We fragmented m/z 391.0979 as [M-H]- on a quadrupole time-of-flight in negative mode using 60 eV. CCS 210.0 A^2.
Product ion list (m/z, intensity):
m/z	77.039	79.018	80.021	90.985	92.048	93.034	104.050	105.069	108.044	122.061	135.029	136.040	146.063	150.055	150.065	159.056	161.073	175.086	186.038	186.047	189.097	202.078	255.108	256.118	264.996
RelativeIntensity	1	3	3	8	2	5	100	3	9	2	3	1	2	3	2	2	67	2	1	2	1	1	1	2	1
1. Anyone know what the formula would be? C18H20N2O6S
2. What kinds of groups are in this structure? carboxylic acid, amide, aniline nitrogen, sulfonamide, benzene ring, furan
3. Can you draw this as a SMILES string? Cc1oc(CN(C)C(=O)c2ccc(N3CCCS3(=O)=O)cc2)cc1C(=O)O
